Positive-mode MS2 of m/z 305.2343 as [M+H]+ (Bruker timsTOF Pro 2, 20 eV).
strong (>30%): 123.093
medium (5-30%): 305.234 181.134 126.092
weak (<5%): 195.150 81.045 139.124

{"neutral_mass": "304.2263", "precursor_ion": "C17H29N4O+", "fragments": "195.150 C11H19N2O+; 181.134 C10H17N2O+; 126.092 C7H12NO+; 123.093 C7H11N2+; 81.045 C4H5N2+", "formula": "C17H28N4O", "rdbe": "6", "groups": "amide; tertiary amine; pyrrolidine; pyrazole", "smiles": "C1(CN(C(C)=O)C2CC2)CCCN1Cc1cnn(CCC)c1"}
